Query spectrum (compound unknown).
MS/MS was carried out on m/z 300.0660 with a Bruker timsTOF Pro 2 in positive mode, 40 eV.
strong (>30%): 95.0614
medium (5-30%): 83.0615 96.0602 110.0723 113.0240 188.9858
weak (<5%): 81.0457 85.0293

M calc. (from [M+H]+): 300.0660 - 1.0073 = 299.0587 Da
Elemental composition C11H13N3O5S (+3.8 ppm, RDBE 7), picked from 52 formulas within 10 ppm.
Breaking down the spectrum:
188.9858 C6H5O5S+, loss of C5H9N3
113.0240 C5H5O3+, loss of C6H9N3O2S
110.0723 C5H8N3+, loss of C6H6O5S
95.0614 C5H7N2+, loss of C6H7NO5S
83.0615 C4H7N2+, loss of C7H7NO5S
Interpreted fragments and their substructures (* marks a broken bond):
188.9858 *S(=O)(=O)c1ccc(C(=O)OC)o1
113.0240 *OC(=O)c1ccc(*)o1
110.0723 *NCc1ccnn1C
95.0614 *Cc1ccnn1C
So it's COC(=O)c1ccc(S(=O)(=O)NCc2ccnn2C)o1, which fits C11H13N3O5S.
